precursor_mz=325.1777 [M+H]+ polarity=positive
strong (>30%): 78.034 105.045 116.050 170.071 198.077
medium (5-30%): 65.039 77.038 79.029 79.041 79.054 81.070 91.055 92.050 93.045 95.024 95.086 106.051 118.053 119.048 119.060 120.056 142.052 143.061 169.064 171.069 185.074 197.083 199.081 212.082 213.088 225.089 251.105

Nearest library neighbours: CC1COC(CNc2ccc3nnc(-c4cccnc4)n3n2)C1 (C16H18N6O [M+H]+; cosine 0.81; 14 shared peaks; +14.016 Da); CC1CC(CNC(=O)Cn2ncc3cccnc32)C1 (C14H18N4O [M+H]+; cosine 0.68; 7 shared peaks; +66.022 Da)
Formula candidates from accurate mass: C17H20N6O (+1.7 ppm), C9H24N8O3S (+3.8 ppm), C22H22F2 (+4.5 ppm), C15H30Cl2N2O (-9.5 ppm); 34 CHNOPSFCl formulas within 10 ppm
Identify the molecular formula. C17H20N6O
Neutral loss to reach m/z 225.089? C6H12O
Compound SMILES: CC1(C)CCC(CNc2ccc3nnc(-c4cccnc4)n3n2)O1
Which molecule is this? N-[(5,5-dimethyloxolan-2-yl)methyl]-3-(pyridin-3-yl)-[1,2,4]triazolo[4,3-b]pyridazin-6-amine
Instrument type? Bruker timsTOF Pro 2
Collision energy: 60 eV
Collision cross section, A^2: 183.8
